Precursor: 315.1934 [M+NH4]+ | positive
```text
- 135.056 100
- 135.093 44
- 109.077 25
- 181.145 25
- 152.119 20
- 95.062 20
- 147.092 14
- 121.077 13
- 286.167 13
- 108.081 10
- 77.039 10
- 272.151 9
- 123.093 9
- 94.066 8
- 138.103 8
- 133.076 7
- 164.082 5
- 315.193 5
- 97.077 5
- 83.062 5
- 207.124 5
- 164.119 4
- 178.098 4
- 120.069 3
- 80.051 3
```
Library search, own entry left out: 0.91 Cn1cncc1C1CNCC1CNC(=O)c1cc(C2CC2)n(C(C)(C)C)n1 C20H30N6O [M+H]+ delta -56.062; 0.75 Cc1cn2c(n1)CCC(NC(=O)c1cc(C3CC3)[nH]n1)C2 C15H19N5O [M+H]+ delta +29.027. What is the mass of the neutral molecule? 297.1590. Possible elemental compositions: C13H20FN5O2 (-1.8 ppm), C16H19N5O (+2.1 ppm), C14H24N3O2P (-3.5 ppm), C13H23N5OS (-9.3 ppm), C13H29ClNO2P (-9.7 ppm); 19 CHNOPSFCl formulas within 10 ppm. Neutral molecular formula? C16H19N5O. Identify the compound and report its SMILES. C(NC(=O)c1cnccn1)C1CCN(C)C1c1cccnc1. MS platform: Bruker timsTOF Pro 2. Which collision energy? 40 eV. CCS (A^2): 180.5.
